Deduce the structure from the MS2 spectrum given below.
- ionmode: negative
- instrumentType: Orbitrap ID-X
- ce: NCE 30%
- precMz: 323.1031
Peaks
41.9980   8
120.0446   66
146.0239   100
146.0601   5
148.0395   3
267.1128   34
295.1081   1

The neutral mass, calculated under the [M-H]- assumption, is 323.1031 + 1.0073 = 324.1104 Da.
32 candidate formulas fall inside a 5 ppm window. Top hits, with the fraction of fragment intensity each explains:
C13H17ClN6O2 +0.7 ppm, 84%
C12H17N6O3P +1.2 ppm, 84%
C18H16N2O4 -1.9 ppm, 100%
C11H13FN8O3 +2.8 ppm, 84%
C11H16N8O2S -4.1 ppm, 100%
Result: C18H16N2O4 (-1.9 ppm, RDBE 12). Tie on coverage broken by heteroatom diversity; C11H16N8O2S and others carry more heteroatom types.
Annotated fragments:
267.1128 C16H15N2O2-, loss of C2O2
146.0601 C9H8NO-, loss of C9H7NO3
146.0239 C8H4NO2-, loss of C10H11NO2
120.0446 C7H6NO-, loss of C11H9NO3
41.9980 CNO-, loss of C17H15NO3; cyanate
Identified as 2,2'-ethane-1,2-diylbis(3-hydroxy-2,3-dihydro-1H-isoindol-1-one) (C18H16N2O4); SMILES: O=C1c2ccccc2C(O)N1CCN1C(=O)c2ccccc2C1O
